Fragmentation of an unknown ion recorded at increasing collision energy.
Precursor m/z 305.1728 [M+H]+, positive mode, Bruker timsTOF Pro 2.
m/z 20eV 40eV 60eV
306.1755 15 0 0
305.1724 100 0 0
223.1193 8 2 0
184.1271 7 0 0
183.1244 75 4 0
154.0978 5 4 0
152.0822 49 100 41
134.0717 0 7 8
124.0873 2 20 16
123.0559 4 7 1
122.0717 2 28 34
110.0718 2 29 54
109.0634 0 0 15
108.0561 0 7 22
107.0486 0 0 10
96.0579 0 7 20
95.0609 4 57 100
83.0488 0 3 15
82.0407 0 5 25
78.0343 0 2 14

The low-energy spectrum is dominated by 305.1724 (C14H21N6O2+), the high-energy spectrum by 95.0609 (C5H7N2+).
1. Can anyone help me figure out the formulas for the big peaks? 183.1244 C8H15N4O+; 152.0822 C7H10N3O+; 124.0873 C6H10N3+; 122.0717 C6H8N3+; 110.0718 C5H8N3+; 108.0561 C5H6N3+; 95.0609 C5H7N2+; 83.0488 C5H7O+
2. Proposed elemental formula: C14H20N6O2
3. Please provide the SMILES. Cc1ccnn1CC(=O)N(C)CC1OCCC1c1ncn[nH]1
